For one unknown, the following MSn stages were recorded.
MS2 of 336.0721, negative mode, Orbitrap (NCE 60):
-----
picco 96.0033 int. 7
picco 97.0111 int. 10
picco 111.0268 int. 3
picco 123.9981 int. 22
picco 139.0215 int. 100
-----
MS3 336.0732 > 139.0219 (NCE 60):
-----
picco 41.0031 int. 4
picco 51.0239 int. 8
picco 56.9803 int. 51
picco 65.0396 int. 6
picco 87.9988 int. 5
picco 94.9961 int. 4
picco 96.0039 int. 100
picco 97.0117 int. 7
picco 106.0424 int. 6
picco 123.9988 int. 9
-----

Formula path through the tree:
C16H18NO3S2- -(C9H11NO2S)-> C7H7OS-
Adduct: [M-H]-
Formula: C16H19NO3S2
Smiles: C(Cc1ccccc1)S(=O)(=O)NCCc1ccc(C(C)=O)s1
